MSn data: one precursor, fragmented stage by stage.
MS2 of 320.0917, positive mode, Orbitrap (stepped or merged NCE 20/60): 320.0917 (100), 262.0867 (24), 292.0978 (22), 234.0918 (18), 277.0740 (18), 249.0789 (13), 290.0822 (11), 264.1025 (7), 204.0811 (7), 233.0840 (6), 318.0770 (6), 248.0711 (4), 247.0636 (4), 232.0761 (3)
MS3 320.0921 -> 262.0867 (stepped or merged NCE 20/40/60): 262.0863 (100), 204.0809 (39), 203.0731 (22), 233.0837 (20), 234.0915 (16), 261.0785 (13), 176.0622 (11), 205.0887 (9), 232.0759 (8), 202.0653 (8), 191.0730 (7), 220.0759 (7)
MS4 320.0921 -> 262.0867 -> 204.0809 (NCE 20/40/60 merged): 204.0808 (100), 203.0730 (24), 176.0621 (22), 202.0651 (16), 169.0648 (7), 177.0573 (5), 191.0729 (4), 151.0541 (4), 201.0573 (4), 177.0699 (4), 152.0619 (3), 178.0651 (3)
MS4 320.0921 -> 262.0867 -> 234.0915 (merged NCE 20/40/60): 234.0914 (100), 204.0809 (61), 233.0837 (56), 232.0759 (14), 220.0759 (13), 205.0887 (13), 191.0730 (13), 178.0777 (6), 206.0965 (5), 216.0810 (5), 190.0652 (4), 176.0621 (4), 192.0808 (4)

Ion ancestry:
C19H14NO4+ -(C2H2O2)-> C17H12NO2+ -(C2H2O2)-> C15H10N+
C19H14NO4+ -(C2H2O2)-> C17H12NO2+ -(CO)-> C16H12NO+
1. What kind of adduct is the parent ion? [M]+
2. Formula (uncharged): C19H14NO4+
3. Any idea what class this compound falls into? Protoberberine alkaloids and derivatives
4. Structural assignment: c1c2c(cc3c1OCO3)-c1cc3ccc4c(c3c[n+]1CC2)OCO4
5. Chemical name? Coptisine
6. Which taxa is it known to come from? Fumaria capreolata, Coptis japonica, Chelidonium majus, among others
